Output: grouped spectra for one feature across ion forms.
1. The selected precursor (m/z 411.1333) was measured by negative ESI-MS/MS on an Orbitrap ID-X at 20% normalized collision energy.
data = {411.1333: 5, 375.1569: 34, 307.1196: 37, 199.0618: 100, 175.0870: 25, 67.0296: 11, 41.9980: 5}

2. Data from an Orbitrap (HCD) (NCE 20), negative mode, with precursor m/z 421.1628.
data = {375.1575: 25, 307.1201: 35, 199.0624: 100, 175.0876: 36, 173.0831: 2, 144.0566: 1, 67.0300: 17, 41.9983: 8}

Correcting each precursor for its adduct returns 376.1639 from 411.1333 as [M+Cl]-; 376.1646 from 421.1628 as [M+HCOO]-.
Q: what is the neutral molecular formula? C20H20N6O2. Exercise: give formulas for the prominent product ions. from the [M+Cl]- precursor, 375.1569 C20H19N6O2-, 307.1196 C17H15N4O2-, 199.0618 C10H7N4O-, 175.0870 C10H11N2O-, 67.0296 C3H3N2-. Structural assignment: n1cccc(CNC(=O)Nc2cccc(C(=O)NC3CC3)c2)c1-n1ccnc1.
